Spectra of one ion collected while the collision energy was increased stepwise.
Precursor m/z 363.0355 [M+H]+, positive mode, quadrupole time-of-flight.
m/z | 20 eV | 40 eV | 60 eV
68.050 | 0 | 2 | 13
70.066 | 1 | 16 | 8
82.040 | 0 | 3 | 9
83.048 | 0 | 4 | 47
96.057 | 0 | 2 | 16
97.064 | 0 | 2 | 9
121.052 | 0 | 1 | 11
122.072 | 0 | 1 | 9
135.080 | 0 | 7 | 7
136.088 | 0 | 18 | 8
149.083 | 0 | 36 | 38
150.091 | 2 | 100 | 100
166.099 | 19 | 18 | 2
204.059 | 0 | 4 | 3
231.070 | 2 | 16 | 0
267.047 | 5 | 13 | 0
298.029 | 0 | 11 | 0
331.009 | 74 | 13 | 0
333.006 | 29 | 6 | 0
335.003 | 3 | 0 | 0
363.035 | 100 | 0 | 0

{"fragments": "331.009 C11H12ClN4O2S2+, 298.029 C11H12N3O3S2+, 166.099 C8H12N3O+, 121.052 C5H5N4+, 96.057 C4H6N3+, 70.066 C4H8N+, 68.050 C4H6N+", "formula": "C12H15ClN4O3S2", "name": "5-chloro-N-[2-(methoxymethyl)-5H,6H,7H,8H-[1,2,4]triazolo[1,5-a]pyridin-8-yl]thiophene-2-sulfonamide", "smiles": "COCc1nc2n(n1)CCCC2NS(=O)(=O)c1ccc(Cl)s1"}
